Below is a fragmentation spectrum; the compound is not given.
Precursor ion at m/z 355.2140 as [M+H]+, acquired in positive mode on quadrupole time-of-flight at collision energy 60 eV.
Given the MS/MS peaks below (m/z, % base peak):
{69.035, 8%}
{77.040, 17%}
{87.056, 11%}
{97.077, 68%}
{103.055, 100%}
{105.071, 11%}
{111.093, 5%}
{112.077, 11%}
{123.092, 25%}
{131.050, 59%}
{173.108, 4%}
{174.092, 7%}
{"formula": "C20H26N4O2", "smiles": "N1CCN(C(=O)CC(C)n2nc(C)cc2C)C(c2ccccc2)CC1=O"}
